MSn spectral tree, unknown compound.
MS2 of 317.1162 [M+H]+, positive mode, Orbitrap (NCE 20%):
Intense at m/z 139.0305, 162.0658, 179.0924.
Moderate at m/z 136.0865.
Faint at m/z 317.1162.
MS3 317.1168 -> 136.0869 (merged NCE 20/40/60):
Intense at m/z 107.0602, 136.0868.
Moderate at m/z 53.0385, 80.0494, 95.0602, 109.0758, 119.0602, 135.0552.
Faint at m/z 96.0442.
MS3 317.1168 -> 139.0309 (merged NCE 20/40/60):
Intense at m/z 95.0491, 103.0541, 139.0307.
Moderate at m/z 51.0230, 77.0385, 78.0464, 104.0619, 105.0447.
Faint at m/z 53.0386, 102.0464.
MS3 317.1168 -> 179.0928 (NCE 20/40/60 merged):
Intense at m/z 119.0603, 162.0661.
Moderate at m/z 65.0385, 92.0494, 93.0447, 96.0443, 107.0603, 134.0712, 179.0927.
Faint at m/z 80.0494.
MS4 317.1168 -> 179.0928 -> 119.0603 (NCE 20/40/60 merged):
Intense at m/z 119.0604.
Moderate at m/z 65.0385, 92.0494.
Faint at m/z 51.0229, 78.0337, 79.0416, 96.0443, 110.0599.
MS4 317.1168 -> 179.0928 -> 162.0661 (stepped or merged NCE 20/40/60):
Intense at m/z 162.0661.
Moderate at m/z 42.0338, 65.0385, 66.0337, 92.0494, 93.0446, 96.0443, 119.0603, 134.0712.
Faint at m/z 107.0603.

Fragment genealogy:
C16H18ClN4O+ -(C9H8ClNO)-> C7H10N3+
C16H18ClN4O+ -(C8H10N4O)-> C8H8Cl+
C16H18ClN4O+ -(C8H7Cl)-> C8H11N4O+ -(CH4N2O)-> C7H7N2+
C16H18ClN4O+ -(C8H7Cl)-> C8H11N4O+ -(H3N)-> C8H8N3O+
1. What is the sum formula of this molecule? C16H17ClN4O
2. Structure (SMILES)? CC(NC(=O)N1CCc2nccnc2C1)c1cccc(Cl)c1
